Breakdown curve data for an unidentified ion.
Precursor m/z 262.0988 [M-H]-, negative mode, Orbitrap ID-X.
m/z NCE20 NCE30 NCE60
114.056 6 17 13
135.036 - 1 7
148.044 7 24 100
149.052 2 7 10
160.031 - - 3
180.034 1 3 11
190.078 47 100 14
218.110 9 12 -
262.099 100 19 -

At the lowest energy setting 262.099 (C13H13FN3O2-) is the base peak; at the highest, 148.044 (C8H5FN2-) is.
{"formula": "C13H14FN3O2", "smiles": "O=C(O)C1CCCN1Cc1nc2c(F)cccc2[nH]1"}
